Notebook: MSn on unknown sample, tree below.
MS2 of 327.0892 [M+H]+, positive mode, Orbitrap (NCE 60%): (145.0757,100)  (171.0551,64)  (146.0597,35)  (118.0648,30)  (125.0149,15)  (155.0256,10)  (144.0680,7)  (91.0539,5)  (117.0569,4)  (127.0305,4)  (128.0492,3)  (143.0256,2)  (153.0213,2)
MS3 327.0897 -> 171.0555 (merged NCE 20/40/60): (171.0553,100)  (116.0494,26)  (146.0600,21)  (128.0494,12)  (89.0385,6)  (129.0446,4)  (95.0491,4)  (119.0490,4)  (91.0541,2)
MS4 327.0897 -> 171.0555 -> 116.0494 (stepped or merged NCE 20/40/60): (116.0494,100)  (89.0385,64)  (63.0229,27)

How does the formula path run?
C18H16ClN2O2+ -(C8H9ClO)-> C10H7N2O+ -(C2HNO)-> C8H6N+
formula	C18H15ClN2O2
smiles	COc1ccc(Cl)cc1CC(=O)Nc1cncc2ccccc12
name	2-(5-chloro-2-methoxyphenyl)-N-(isoquinolin-4-yl)acetamide
